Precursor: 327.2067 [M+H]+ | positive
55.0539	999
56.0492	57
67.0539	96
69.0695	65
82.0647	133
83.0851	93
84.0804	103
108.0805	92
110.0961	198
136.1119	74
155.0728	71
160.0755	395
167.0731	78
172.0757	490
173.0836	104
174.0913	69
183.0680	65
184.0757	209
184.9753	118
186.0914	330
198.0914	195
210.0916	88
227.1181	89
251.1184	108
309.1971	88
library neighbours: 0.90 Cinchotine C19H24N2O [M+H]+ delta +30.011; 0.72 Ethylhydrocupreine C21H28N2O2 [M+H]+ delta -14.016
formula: C20H26N2O2
class: Cinchona alkaloids
np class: Alkaloids; Tryptophan alkaloids
name: Hydroquinine
smiles: CCC1CN2CCC1CC2C(O)c1ccnc2ccc(OC)cc12
main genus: Cinchona
instrument: Orbitrap ID-X
collision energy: NCE 60%
